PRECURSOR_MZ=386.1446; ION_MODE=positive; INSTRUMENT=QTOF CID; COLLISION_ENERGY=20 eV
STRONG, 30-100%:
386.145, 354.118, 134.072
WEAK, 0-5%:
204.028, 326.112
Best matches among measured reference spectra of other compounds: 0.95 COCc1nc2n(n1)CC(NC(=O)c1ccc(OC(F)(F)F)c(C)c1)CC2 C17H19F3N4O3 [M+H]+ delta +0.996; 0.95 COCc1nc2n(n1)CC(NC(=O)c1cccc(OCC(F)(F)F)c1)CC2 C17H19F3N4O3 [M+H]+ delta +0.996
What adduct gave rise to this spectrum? [M+H]+
Candidate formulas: C12H28N5O3PS2 (+0.5 ppm), C16H18F3N5O3 (+3.0 ppm), C11H24F4N3O5P (-4.3 ppm), C20H29Cl2NS (-6.4 ppm), C9H23F3N5O6P (+9.1 ppm); 106 CHNOPSFCl formulas within 10 ppm
Formula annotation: C16H18F3N5O3
Any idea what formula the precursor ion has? C16H19F3N5O3+
Main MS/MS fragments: 354.118 C15H15F3N5O2+, 204.028 C8H5F3NO2+
Q: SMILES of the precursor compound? c1(COC)nc2n(n1)CC(NC(=O)c1cccnc1OCC(F)(F)F)CC2
